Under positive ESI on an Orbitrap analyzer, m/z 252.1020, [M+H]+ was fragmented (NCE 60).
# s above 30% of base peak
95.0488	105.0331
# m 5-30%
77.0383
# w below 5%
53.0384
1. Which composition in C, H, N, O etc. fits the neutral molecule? C16H13NO2
2. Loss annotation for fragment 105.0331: C9H9NO
3. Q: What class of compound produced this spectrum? Organoheterocyclic compounds > Indoles and derivatives > Benzoylindoles
4. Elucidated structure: COc1ccc2[nH]c(C(=O)c3ccccc3)cc2c1
